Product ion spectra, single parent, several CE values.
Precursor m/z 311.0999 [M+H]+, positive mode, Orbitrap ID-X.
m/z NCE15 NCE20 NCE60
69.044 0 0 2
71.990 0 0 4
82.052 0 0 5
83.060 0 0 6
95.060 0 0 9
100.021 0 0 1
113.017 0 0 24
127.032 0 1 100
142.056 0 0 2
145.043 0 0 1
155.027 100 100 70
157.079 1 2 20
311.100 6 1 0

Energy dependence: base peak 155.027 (C6H7N2OS+) at low CE -> 127.032 (C5H7N2S+) at high CE.
fragments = 157.079 C7H13N2S+, 155.027 C6H7N2OS+, 127.032 C5H7N2S+, 113.017 C4H5N2S+
formula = C13H18N4OS2
smiles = Cn1ccnc1SCC(=O)Nc1nc(C(C)(C)C)cs1
